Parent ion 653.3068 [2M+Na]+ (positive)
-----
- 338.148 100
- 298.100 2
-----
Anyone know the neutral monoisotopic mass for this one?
315.1583
Chemical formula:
C17H21N3O3
Instrument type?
Bruker timsTOF Pro 2
Collision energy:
20 eV
CCS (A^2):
242.3
